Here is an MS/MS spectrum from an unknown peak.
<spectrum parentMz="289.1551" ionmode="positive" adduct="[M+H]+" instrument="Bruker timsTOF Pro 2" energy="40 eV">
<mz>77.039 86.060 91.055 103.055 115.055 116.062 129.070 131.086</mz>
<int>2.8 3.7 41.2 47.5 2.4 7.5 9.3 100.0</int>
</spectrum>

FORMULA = C16H20N2O3
SMILES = NC(=O)C1CN(C(=O)C2(c3ccccc3)CCC2)CCO1
